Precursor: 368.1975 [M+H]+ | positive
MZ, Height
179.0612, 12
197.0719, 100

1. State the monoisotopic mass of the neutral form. 367.1896
2. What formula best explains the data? C21H25N3O3
3. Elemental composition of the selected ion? C21H26N3O3+
4. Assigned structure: CC1CN(C(=O)Nc2cccnc2-c2ccccc2)CC2(CCOC2C)O1
5. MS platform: Bruker timsTOF Pro 2
6. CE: 40 eV
7. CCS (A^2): 188.1
